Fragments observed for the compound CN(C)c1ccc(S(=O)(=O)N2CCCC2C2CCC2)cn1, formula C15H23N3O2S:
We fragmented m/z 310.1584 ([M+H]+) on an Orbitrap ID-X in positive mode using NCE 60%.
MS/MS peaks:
79.0539 8 C6H7+
80.0491 24 C5H6N+
82.0648 14 C5H8N+
94.0648 21 C6H8N+
96.0804 30 C6H10N+
107.0600 18 C6H7N2+
108.0678 45 C6H8N2+
110.0596 12
111.0913 15
121.0756 44 C7H9N2+
122.0834 93 C7H10N2+
123.0913 33 C7H11N2+
124.1117 14 C8H14N+
137.0706 15
139.0863 100
202.0642 16 C7H12N3O2S+
